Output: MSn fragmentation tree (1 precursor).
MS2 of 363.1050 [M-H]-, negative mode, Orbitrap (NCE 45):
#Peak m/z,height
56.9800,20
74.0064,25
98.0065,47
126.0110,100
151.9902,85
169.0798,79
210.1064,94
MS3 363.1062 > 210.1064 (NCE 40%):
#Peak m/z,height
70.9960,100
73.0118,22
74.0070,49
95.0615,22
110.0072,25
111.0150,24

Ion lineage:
C17H20ClN4OS- -(C7H4ClNO)-> C10H16N3S-
1. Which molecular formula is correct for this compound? C17H21ClN4OS
2. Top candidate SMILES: Cc1nc(CN2CCCN(C(=O)Nc3cccc(Cl)c3)CC2)cs1
